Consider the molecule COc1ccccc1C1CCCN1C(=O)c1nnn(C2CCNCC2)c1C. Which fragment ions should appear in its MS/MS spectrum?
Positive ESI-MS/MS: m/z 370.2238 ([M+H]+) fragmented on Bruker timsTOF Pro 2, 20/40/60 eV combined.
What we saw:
Product m/z	Rel. Int.
82.065	154
84.081	1000
91.054	99
121.065	80
146.070	100
147.069	174
161.096	345
165.103	91
176.108	105
179.094	265
190.087	181
259.144	134
262.167	475
273.160	238
287.151	244
370.224	926
CCS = 191.9
